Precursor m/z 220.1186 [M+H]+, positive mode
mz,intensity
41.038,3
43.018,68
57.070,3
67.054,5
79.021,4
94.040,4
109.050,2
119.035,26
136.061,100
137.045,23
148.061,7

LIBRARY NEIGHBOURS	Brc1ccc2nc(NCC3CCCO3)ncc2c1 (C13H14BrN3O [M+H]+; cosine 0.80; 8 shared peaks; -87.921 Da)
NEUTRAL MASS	219.1120
FORMULA	C10H13N5O
CLASS	Organoheterocyclic compounds > Imidazopyrimidines
NP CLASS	Alkaloids / Pseudoalkaloids
NAME	trans-Zeatin
SMILES	CC(=CCNc1ncnc2nc[nH]c12)CO
REPORTED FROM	Zea mays, Solanum lycopersicum, Arabidopsis thaliana, among others
INSTRUMENT	Orbitrap ID-X
COLLISION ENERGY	60% (normalized)
